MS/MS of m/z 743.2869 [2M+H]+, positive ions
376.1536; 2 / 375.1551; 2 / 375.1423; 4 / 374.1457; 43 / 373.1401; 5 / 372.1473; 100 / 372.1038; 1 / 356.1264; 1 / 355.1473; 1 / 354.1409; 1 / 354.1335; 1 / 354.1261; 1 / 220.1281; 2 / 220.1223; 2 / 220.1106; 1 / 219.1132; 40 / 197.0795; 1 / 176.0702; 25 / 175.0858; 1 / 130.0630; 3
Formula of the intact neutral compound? C20H22ClN3O2
Formula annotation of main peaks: 372.1473 C20H23ClN3O2+; 219.1132 C12H15N2O2+; 176.0702 C10H10NO2+
SMILES: O=C(c1cc2c([nH]c1=O)CCCC2)N1CCNCC1c1cccc(Cl)c1
Q: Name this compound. 3-[2-(3-chlorophenyl)piperazine-1-carbonyl]-1,2,5,6,7,8-hexahydroquinolin-2-one
Instrument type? Bruker timsTOF Pro 2
Energy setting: 20/40/60 eV combined
Collision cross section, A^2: 277.6
